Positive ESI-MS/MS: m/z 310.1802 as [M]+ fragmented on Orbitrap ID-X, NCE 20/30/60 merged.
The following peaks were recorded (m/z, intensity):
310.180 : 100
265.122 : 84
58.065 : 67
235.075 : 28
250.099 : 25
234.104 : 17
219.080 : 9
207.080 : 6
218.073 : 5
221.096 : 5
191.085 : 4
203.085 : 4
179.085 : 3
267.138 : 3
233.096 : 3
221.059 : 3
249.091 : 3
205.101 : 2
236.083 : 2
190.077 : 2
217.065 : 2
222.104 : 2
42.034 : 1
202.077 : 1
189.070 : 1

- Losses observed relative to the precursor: C2H7N (dimethylamine or ethylamine) to 265.122
- Which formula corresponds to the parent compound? C20H24NO2+
- State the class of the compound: Alkaloids and derivatives / Aporphines
- Structure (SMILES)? COc1cc2c3c(c1OC)-c1ccccc1CC3[N+](C)(C)CC2
- Compound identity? N-Methylnuciferine
